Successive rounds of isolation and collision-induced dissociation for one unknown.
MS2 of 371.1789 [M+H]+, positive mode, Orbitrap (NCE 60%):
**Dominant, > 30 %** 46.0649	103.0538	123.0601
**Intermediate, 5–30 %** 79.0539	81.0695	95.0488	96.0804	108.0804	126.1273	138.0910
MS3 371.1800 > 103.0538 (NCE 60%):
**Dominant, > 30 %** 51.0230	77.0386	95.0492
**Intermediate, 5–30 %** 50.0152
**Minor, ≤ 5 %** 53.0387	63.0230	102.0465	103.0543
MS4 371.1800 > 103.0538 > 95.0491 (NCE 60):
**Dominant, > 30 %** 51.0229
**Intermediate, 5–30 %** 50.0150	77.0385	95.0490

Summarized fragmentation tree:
C18H28FN2O3S+ -(C10H21FN2O3S)-> C8H7+
1. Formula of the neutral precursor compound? C18H27FN2O3S
2. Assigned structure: CN(C)C1CCC2C(C1)OCCN2S(=O)(=O)CCc1ccc(F)cc1
